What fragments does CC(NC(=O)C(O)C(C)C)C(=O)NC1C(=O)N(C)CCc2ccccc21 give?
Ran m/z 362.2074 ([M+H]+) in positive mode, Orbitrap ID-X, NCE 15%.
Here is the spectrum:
**abundant, over 30%** 191.1179 [C11H15N2O+]
**less abundant, 5 to 30%** 146.0963 [C10H12N+]
**low abundance, up to 5%** 262.1552 [C14H20N3O2+]; 362.2085 [C19H28N3O4+]
